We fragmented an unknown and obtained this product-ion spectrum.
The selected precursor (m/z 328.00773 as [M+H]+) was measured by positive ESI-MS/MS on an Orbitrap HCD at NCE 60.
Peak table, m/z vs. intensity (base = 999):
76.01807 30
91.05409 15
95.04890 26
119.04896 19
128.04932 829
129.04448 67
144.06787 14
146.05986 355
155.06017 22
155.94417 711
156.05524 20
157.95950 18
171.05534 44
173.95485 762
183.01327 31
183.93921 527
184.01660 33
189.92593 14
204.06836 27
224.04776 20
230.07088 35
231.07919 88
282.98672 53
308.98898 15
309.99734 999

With [M+H]+ as the ion type, we get M = 328.00773 - 1.0073 = 327.0005.
The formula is C15H10BrN3O (-0.8 ppm, RDBE 12).
Assign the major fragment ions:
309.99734 C15H9BrN3+, loss of water (H2O)
231.07919 C15H9N3+, loss of BrH2O
230.07088 C15H8N3+, loss of BrH3O
183.93921 C6H3BrNO+, loss of C9H8N2
171.05534 C10H7N2O+, loss of C5H4BrN
155.94417 C5H3BrN+, loss of C10H8N2O
128.04932 C9H6N+, loss of C6H5BrN2O
Fragment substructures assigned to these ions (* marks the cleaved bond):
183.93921 *C(=O)c1cncc(Br)c1
171.05534 *C(=O)Nc1cccc2cccnc12
155.94417 *c1cncc(Br)c1
128.04932 *c1cccc2cccnc12
The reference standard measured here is 5-bromo-N-(8-quinolinyl)nicotinamide, C15H10BrN3O, O=C(Nc1cccc2cccnc12)c1cncc(Br)c1.
